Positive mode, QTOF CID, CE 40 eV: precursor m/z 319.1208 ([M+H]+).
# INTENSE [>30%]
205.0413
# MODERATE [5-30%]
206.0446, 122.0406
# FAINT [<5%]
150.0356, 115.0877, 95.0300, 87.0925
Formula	C15H15FN4O3
Smiles	CN(C(=O)c1nn(-c2ccc(F)cc2)cc1O)C1CCNC1=O
